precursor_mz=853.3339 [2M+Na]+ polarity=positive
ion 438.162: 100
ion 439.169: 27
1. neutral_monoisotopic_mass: 415.1732
2. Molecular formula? C20H20F3N7
3. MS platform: Bruker timsTOF Pro 2
4. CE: 20 eV
5. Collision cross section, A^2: 268.1
